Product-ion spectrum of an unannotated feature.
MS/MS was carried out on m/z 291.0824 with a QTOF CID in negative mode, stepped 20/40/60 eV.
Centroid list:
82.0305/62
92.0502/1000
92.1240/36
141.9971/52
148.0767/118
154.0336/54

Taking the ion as [M-H]-, the neutral mass is 291.0824 + 1.0073 = 292.0897 Da.
Taking C14H16N2O3S from the 48 candidates at 10 ppm (+5.2 ppm error, RDBE 8).
Here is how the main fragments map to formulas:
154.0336 C7H8NOS-, loss of C7H7NO2
148.0767 C9H10NO-, loss of C5H5NO2S
141.9971 C5H4NO2S-, loss of C9H11NO
92.0502 C6H6N-, loss of C8H9NO3S
82.0305 C4H4NO-, loss of C10H11NO2S
Candidate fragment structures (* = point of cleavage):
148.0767 *C(C)C(=O)Nc1ccccc1
141.9971 *S(=O)Cc1cc(C)on1
92.0502 *Nc1ccccc1
82.0305 *c1cc(C)on1
Record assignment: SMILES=Cc1cc(CS(=O)C(C)C(=O)Nc2ccccc2)no1; formula=C14H16N2O3S
